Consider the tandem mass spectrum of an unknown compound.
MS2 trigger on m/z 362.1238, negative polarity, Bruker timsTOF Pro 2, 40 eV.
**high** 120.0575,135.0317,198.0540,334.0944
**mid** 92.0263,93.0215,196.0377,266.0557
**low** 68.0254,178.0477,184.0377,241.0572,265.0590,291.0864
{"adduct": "[M-H]-", "neutral_losses": "C2H4 (ethylene) to 334.0944", "formula": "C17H16F3N5O", "groups": "amide, benzene ring, indole, trifluoromethyl", "smiles": "Cn1c(C(=O)NC2(c3nnc[nH]3)CCC2)cc2cc(C(F)(F)F)ccc21"}
